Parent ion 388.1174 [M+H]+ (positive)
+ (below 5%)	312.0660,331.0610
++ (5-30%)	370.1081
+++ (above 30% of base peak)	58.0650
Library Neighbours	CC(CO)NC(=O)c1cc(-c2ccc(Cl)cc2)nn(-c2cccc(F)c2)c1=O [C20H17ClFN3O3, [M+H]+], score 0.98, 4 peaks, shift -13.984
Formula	C18H18ClN5O3
Fragments	370.1081 C18H17ClN5O2+, 58.0650 C3H8N+
Neutral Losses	H2O (water) to 370.1081
Groups	amide, alcohol, benzene ring, pyrazole, aryl chloride
Smiles	CC(CO)NC(=O)c1cc(-c2ccc(Cl)cc2)nn(-c2cnn(C)c2)c1=O
Instrument	Orbitrap ID-X
Collision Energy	20% (normalized)
